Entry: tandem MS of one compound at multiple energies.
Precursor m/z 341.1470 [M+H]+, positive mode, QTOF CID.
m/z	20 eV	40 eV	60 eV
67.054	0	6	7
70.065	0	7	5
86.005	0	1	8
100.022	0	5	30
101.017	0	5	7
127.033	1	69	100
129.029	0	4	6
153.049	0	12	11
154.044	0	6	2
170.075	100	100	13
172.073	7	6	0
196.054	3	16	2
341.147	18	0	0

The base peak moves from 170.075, C7H12N3S+, at the lowest energy to 127.033, C5H7N2S+, at the highest.
{"fragments": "196.054 C8H10N3OS+, 170.075 C7H12N3S+, 153.049 C7H9N2S+, 127.033 C5H7N2S+", "formula": "C15H24N4OS2", "smiles": "CCSC1CCC(NC(=O)N2CCN(c3nccs3)CC2)C1"}
